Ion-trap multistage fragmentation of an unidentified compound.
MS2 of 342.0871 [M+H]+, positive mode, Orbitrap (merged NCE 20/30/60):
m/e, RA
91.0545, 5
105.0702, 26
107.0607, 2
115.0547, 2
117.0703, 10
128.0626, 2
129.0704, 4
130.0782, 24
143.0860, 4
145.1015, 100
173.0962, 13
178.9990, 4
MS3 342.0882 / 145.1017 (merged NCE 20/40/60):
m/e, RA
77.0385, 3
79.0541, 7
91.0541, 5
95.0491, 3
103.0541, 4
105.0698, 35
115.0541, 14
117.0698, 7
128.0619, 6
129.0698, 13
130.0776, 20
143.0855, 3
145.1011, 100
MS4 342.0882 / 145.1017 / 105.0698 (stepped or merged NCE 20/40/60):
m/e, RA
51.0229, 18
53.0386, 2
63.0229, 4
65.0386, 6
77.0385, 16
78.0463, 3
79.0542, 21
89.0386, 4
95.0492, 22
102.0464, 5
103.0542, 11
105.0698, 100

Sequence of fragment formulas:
C15H15F3N3OS+, minus C4H2F3N3OS gives C11H13+, minus C3H4 gives C8H9+
Formula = C15H14F3N3OS
Smiles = Cc1cc(C)cc(C2(C(=O)Nc3nnc(C(F)(F)F)s3)CC2)c1
